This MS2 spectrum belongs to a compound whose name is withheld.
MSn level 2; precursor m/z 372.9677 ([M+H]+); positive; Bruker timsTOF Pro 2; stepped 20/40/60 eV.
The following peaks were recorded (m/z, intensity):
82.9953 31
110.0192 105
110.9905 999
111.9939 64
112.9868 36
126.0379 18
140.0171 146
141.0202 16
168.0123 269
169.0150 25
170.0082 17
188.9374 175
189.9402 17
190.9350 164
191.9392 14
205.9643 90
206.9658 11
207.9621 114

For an [M+H]+ ion, the uncharged species has mass 372.9677 - 1.0073 = 371.9604 Da.
The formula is C13H13BrN2O2S2 (+0.7 ppm, RDBE 8).
Sub-formulas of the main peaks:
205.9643 C6H9BrNS+, loss of C7H5NO2S
188.9374 C6H6BrS+, loss of C7H8N2O2S
168.0123 C7H6NO2S+, loss of C6H8BrNS
140.0171 C6H6NOS+, loss of C7H8BrNOS
110.9905 C5H3OS+, loss of C8H11BrN2OS
110.0192 C6H6S+, loss of C7H8BrN2O2S
82.9953 C4H3S+, loss of C9H11BrN2O2S
Matched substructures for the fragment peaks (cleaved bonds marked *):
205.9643 *NCCc1ccc(Br)s1
188.9374 *CCc1ccc(Br)s1
168.0123 *C(=O)CNC(=O)c1cccs1
140.0171 *CNC(=O)c1cccs1
Solution: N-[2-(5-bromothiophen-2-yl)ethyl]-2-[(thiophen-2-yl)formamido]acetamide (C13H13BrN2O2S2), SMILES O=C(CNC(=O)c1cccs1)NCCc1ccc(Br)s1.
